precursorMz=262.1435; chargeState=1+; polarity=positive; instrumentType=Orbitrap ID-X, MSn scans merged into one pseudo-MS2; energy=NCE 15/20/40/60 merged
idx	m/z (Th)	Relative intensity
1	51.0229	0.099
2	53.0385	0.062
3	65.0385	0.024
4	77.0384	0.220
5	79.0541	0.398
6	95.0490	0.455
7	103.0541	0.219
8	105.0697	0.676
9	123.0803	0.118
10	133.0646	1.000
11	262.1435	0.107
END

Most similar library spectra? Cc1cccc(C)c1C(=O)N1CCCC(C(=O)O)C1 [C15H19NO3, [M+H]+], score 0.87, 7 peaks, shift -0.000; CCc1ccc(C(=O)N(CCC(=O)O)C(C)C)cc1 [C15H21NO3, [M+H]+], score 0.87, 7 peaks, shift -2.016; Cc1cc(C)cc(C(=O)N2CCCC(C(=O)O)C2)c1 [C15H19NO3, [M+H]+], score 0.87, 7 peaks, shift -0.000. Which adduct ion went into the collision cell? [M+H]+. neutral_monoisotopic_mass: 261.1365. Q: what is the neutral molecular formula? C15H19NO3. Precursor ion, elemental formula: C15H20NO3+. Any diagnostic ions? 77.0384 = phenyl. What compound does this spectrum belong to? 1-(2,3-DIMETHYLBENZOYL)PIPERIDINE-2-CARBOXYLIC ACID. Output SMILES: O=C(O)C1CCCCN1C(=O)c1cccc(C)c1C.
